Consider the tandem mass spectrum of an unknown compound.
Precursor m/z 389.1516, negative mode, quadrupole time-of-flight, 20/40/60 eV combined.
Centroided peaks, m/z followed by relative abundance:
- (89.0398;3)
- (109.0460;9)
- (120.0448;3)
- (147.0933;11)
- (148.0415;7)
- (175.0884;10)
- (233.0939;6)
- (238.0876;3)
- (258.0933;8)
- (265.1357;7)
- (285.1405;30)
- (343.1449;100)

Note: [M+HCOO]- assumed; M = 389.1516 - 44.9982 = 344.1534 Da.
Taking C19H21FN2O3 from the 64 candidates at 10 ppm (-0.6 ppm error, RDBE 10).
Peak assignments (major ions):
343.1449 C19H20FN2O3-, loss of formic acid from the adduct (CH2O2)
285.1405 C17H18FN2O-, loss of C3H4O4
258.0933 C15H13FNO2-, loss of C5H9NO3
147.0933 C9H11N2-, loss of C11H11FO5
109.0460 C7H6F-, loss of C13H16N2O5
Cleavage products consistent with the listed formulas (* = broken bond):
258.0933 *Oc1cccc(CNC(=O)c2cc(C)ccc2F)c1
109.0460 *c1cc(C)ccc1F
It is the C19H21FN2O3 compound drawn as c1ccc(CNC(=O)c2cc(C)ccc2F)cc1OCC(=O)NCC.
